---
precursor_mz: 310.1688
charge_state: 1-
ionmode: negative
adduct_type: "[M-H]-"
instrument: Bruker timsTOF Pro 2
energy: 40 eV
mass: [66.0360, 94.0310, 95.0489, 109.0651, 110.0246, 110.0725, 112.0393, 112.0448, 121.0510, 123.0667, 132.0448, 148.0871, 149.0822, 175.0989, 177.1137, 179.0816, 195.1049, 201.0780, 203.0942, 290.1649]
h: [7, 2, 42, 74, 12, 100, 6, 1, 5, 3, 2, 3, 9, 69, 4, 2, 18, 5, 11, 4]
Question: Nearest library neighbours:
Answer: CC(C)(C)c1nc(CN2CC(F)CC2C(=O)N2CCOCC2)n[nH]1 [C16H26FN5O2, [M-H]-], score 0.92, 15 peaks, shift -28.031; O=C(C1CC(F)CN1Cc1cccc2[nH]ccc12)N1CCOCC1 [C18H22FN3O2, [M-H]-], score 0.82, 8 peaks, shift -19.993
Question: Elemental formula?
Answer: C14H22FN5O2
Question: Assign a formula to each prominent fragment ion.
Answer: 203.0942 C10H11N4O-, 195.1049 C9H12FN4-, 175.0989 C9H11N4-, 149.0822 C7H9N4-, 110.0725 C5H8N3-, 110.0246 C5H4NO2-, 109.0651 C7H9O-, 95.0489 C6H7O-
Question: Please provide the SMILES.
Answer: CCc1nc(CN2CC(F)CC2C(=O)N2CCOCC2)n[nH]1
Question: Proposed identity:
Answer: 4-[(2S,4R)-1-[(5-ethyl-1H-1,2,4-triazol-3-yl)methyl]-4-fluoropyrrolidine-2-carbonyl]morpholine
